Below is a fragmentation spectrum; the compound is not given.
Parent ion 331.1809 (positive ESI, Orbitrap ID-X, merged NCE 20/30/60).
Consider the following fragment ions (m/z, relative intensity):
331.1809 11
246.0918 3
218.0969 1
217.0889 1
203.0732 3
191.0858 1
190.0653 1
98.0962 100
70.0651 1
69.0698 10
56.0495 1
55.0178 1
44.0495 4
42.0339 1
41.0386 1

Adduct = [M+H]+
Formula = C22H22N2O
Smiles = CC1CCCN1CCc1cc2cc(-c3ccc(C#N)cc3)ccc2o1
